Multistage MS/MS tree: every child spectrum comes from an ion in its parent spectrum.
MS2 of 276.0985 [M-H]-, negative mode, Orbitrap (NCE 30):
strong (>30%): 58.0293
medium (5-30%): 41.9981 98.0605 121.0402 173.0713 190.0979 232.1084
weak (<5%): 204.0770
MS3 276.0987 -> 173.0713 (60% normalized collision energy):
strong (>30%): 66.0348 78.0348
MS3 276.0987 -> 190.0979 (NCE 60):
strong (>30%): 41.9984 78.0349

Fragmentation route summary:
C13H14N3O4- -(C3H5NO3)-> C10H9N2O-
C13H14N3O4- -(C3H2O3)-> C10H12N3O-
1. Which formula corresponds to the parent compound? C13H15N3O4
2. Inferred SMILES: CC(=O)NC1CCN(C(=O)c2ccc(C(=O)O)nc2)C1
